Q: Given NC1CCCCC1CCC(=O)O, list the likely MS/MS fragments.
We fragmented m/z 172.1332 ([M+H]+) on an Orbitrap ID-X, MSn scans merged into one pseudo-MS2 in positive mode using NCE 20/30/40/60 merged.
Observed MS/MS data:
s, 30-100%	65.0385; 67.0540; 91.0541; 95.0854; 119.0855; 137.0962; 172.1335
m, 5-30%	55.0541; 77.0385; 93.0698; 109.1011; 155.1068
